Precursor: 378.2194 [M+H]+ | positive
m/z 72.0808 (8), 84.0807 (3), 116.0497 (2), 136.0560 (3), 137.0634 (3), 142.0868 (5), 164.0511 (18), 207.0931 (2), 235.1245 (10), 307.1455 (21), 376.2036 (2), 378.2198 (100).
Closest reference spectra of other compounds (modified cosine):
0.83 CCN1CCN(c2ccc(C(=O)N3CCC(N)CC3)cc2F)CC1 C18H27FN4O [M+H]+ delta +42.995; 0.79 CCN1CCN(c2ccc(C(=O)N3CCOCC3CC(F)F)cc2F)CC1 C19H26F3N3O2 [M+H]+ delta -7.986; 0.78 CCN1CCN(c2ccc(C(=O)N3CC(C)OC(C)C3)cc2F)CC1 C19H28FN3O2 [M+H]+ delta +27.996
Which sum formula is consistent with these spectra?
C20H28FN3O3
Annotation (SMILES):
O=C(OC)C1CCN(C(=O)c2ccc(N3CCN(CC)CC3)c(F)c2)CC1
Instrument:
Bruker timsTOF Pro 2
Which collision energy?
stepped 20/40/60 eV
Collision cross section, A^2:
207.7
